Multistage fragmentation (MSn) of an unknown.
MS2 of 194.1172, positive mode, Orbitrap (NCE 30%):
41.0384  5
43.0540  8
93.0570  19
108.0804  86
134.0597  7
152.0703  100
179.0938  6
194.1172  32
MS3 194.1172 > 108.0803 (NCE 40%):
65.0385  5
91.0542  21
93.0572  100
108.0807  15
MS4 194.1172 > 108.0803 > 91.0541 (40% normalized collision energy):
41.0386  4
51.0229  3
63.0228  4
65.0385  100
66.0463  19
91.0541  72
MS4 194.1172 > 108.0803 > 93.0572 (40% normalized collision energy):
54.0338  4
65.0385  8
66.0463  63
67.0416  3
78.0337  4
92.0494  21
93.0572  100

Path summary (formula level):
C11H16NO2+ -(C4H6O2)-> C7H10N+ -(H3N)-> C7H7+
C11H16NO2+ -(C4H6O2)-> C7H10N+ -(CH3)-> C6H7N+
Adduct: [M+H]+
Formula: C11H15NO2
Name: 2-methyl-3-[(propan-2-yl)amino]benzoic acid
Smiles: CC(C)Nc1cccc(C(=O)O)c1C
